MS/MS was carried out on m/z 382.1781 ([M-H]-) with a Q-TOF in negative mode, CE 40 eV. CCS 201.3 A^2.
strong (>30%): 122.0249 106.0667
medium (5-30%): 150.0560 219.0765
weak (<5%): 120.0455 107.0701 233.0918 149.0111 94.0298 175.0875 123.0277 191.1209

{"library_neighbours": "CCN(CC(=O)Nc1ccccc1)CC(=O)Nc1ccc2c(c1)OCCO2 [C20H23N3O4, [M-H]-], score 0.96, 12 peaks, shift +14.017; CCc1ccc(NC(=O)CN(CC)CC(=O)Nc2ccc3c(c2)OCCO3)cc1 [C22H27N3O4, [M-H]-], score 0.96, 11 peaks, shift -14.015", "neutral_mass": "383.1845", "formula": "C21H25N3O4", "rdbe": "11", "smiles": "CCN(CC(=O)Nc1ccc(C)cc1)CC(=O)Nc1ccc2c(c1)OCCO2"}
